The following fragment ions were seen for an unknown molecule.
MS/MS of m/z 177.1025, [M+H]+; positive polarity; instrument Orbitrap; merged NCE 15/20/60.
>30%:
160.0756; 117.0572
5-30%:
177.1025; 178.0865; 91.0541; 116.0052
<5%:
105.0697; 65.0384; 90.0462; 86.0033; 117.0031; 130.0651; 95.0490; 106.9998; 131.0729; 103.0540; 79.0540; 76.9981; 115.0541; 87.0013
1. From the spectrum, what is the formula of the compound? C10H12N2O
2. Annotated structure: CC1(C)NC(=O)c2ccccc2N1
